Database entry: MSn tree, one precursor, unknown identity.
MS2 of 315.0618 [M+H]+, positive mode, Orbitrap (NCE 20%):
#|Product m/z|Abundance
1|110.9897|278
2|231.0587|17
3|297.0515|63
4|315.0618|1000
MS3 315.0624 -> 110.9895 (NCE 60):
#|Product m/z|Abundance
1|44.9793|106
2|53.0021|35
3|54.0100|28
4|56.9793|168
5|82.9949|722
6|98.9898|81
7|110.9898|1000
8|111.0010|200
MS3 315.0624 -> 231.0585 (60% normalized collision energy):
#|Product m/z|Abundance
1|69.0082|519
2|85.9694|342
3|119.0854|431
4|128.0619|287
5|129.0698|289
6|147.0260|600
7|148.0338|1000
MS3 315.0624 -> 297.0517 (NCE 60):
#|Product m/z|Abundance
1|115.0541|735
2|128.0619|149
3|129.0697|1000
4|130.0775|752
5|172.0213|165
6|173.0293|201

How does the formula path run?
C16H15N2OS2+ -(C11H12N2S)-> C5H3OS+
C16H15N2OS2+ -(C4H4S)-> C12H11N2OS+
C16H15N2OS2+ -(H2O)-> C16H13N2S2+
1. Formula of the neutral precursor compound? C16H14N2OS2
2. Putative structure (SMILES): c1(C)ccc(C)c(-c2csc(NC(=O)c3cccs3)n2)c1
